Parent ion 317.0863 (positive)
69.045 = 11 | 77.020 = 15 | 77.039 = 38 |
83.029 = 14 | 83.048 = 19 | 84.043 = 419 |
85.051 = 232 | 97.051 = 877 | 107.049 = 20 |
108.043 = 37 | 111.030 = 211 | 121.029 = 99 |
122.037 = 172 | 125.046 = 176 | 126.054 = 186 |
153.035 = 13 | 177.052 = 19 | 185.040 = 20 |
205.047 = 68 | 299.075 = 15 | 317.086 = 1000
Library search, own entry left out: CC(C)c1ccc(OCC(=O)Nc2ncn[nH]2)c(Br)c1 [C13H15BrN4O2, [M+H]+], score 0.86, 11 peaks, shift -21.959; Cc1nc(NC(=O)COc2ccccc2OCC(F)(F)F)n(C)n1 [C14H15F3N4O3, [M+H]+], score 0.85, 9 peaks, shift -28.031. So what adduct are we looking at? [M+H]+. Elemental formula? C12H11F3N4O3. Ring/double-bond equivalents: 8. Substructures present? amide; benzene ring; trifluoromethyl. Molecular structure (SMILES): O=C(COc1ccccc1OCC(F)(F)F)Nc1nnc[nH]1. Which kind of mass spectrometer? Bruker timsTOF Pro 2. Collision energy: stepped 20/40/60 eV. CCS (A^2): 160.1.
